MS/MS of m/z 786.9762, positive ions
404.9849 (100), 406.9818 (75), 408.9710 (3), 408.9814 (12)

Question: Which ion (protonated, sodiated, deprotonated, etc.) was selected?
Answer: [2M+Na]+
Question: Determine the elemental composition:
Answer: C16H12Cl2N2O3S
Question: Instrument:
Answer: Bruker timsTOF Pro 2
Question: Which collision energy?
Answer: 20 eV
Question: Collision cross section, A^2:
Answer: 263.9
